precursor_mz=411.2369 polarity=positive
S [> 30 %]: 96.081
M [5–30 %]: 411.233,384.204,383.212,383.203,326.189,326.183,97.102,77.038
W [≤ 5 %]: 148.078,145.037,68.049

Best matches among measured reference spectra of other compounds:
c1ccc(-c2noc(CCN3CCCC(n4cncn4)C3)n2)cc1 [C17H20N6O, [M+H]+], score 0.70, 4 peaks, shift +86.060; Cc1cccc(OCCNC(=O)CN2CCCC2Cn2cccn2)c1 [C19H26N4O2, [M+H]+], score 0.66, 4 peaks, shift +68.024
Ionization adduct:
[M+Na]+
Chemical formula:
C21H32N4O3
Which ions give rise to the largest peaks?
148.078 C9H10NO+; 97.102 C7H13+; 96.081 C6H10N+; 77.038 C6H5+; 68.049 C4H6N+
Structure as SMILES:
CC(C)c1nnc(C23CCC2CCN3C(=O)CNC(=O)CC2CCCCC2)o1
MS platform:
Bruker timsTOF Pro 2
Collision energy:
60 eV
CCS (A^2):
204.5
